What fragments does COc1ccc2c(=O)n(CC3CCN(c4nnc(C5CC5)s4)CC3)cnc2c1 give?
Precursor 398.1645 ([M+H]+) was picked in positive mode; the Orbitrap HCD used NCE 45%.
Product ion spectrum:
125.0168:7 154.0432:17 162.0549:4 168.0590:2 177.0659:3 194.0747:2 222.1060:100 398.1641:3
